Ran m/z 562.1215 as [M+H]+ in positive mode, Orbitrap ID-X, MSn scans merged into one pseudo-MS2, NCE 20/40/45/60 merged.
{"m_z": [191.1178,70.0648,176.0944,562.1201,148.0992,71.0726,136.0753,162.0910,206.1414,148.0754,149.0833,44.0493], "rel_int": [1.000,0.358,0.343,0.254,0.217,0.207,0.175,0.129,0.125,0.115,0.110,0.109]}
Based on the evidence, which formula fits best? C23H28BrN7O3S. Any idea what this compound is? ALK inhibitor 1. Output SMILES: c1ccc(Nc2nc(Nc3ccc(N4CCN(C)CC4)cc3OC)ncc2Br)c(S(=O)(=O)NC)c1.
